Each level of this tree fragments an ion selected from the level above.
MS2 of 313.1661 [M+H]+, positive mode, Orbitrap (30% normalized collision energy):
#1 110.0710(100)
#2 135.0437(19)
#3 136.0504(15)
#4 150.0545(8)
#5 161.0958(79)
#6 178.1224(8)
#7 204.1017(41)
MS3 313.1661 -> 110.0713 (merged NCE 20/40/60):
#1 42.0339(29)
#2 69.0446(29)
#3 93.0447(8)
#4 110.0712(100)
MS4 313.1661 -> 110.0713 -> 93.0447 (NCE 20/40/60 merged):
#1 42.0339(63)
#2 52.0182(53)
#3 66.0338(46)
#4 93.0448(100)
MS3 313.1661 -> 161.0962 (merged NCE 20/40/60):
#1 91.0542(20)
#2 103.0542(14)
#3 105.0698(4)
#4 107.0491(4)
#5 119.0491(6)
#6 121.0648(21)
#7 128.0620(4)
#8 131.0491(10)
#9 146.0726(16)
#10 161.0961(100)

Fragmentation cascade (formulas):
C17H21N4O2+ -(C12H13NO2)-> C5H8N3+ -(H3N)-> C5H5N2+
C17H21N4O2+ -(C6H8N4O)-> C11H13O+
1. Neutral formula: C17H20N4O2
2. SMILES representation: COc1ccc(C2CCCN2C(=O)Nc2ccnc(C)n2)cc1
